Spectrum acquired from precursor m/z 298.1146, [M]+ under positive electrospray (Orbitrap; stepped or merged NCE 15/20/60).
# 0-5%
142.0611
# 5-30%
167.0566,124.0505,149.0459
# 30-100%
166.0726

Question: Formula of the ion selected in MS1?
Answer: C11H16N5O5+
Question: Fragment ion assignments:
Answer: 166.0726 C6H8N5O+, 149.0459 C6H5N4O+
Question: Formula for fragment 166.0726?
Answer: C6H8N5O+
Question: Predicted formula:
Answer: C11H16N5O5+
Question: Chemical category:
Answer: Nucleosides, nucleotides, and analogues / Purine nucleosides
Question: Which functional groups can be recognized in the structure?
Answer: alcohol; imidazole; pyrimidine
Question: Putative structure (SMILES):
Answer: Cn1c[n+](C2OC(CO)C(O)C2O)c2[nH]c(N)nc(=O)c21
